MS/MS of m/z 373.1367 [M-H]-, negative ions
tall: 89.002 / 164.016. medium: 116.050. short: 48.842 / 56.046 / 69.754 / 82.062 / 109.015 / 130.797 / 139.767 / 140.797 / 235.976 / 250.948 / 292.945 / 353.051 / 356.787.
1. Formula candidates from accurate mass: C20H20F2N2O3 (-0.6 ppm), C24H23O2P (+1.1 ppm), C18H28ClO4P (+7.0 ppm), C13H23FN8S2 (-8.4 ppm), C17H24F2N2O3S (-9.6 ppm); 101 CHNOPSFCl formulas within 10 ppm
2. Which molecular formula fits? C20H20F2N2O3
3. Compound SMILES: Cc1ccc(CC(=O)N2CCN(C(=O)c3c(F)ccc(O)c3F)CC2)cc1
4. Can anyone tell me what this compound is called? 1-[4-(2,6-difluoro-3-hydroxybenzoyl)piperazin-1-yl]-2-(4-methylphenyl)ethan-1-one
5. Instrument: Bruker timsTOF Pro 2
6. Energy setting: 60 eV
7. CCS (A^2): 194.8
